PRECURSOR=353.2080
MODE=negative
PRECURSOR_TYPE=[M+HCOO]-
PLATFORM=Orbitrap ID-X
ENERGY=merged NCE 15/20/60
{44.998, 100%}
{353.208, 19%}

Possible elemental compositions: C15H30F2N2S (+0.1 ppm), C17H28N2O3 (-0.6 ppm), C10H28N8OS (-2.9 ppm); 7 CHNOPSFCl formulas within 5 ppm
Which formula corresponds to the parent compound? C17H28N2O3
Substructures: urea
Give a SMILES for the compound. O=C(NC1CC2(CCOCC2)C1)NC1CC2(CCOCC2)C1
